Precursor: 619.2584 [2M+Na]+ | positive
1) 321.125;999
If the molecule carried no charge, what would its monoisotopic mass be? 298.1351
Based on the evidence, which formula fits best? C14H22N2O3S
Instrument: Bruker timsTOF Pro 2
CE: 20 eV
Collision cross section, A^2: 226.9
